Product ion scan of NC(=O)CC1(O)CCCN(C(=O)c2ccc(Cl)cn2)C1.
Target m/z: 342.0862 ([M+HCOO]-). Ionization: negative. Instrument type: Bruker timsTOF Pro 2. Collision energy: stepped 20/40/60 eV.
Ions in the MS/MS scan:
	237.0434 Th, 100 = C11H10ClN2O2-
	296.0820 Th, 35 = C13H15ClN3O3-
	209.0484 Th, 6 = C10H10ClN2O-
	201.0668 Th, 3 = C11H9N2O2-
